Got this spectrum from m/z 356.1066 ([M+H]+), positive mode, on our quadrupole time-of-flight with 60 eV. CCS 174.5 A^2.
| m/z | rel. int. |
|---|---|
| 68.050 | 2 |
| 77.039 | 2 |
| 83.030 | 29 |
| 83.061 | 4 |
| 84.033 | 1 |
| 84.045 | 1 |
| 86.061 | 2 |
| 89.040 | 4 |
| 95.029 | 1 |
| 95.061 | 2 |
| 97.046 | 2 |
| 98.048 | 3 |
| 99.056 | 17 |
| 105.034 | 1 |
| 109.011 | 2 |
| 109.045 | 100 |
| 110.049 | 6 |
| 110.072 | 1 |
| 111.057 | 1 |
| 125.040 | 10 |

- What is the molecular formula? C15H18FN3O4S
- Structural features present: alcohol, sulfonamide, benzene ring, pyrrolidine, pyrazole, aryl fluoride
- Report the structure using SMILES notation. n1(C)cc(OC2CN(S(=O)(=O)c3cccc(C)c3F)CC2O)cn1
